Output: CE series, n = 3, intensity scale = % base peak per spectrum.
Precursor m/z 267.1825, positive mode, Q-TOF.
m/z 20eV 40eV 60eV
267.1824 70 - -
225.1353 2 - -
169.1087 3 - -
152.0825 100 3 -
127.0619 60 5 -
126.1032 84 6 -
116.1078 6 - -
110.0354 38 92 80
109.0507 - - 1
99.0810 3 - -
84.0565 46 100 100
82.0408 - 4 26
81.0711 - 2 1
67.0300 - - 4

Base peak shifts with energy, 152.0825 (C7H10N3O+) first, then 84.0565 (C3H6N3+) at the top of the ramp.
adduct: [M+H]+
fragments: 152.0825 C7H10N3O+; 127.0619 C4H7N4O+; 126.1032 C6H12N3+; 110.0354 C4H4N3O+; 84.0565 C3H6N3+; 82.0408 C3H4N3+
formula: C13H22N4O2
smiles: CC(C)n1nccc1NC(=O)NC1(C)CCOCC1
